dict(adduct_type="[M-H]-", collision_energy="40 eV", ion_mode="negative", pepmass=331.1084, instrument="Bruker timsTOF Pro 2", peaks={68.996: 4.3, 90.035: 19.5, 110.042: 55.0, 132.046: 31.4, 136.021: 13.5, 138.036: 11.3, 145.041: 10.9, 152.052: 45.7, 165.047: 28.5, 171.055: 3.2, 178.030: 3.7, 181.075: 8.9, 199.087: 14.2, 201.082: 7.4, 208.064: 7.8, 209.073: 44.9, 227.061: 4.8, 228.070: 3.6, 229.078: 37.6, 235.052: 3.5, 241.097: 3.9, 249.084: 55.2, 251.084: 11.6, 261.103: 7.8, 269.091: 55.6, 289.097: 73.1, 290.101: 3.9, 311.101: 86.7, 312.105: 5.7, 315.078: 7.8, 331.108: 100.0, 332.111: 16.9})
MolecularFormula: C15H16F4N2O2. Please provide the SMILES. CC(=O)Nc1ccc(F)c(C(=O)N2CCCC(C(F)(F)F)C2)c1.
